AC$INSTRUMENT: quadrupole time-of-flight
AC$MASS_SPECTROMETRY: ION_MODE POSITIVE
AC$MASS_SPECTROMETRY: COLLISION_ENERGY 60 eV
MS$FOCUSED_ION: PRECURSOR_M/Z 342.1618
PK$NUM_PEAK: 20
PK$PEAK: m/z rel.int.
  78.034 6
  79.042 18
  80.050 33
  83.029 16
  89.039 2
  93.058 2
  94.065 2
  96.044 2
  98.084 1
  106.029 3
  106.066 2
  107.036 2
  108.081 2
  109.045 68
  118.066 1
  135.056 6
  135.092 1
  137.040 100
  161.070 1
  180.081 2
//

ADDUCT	[M+H]+
NEUTRAL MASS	341.1540
PRECURSOR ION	C19H21FN3O2+
FRAGMENTS	137.040 C8H6FO+; 109.045 C7H6F+; 80.050 C5H6N+
DIAGNOSTIC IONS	109.045 = fluorobenzyl
FORMULA	C19H20FN3O2
RDBE	11
GROUPS	amide; benzene ring; pyridine; aryl fluoride
SMILES	Cc1ccc(F)c(C(=O)N2CCCN(C(=O)c3ccncc3)CC2)c1
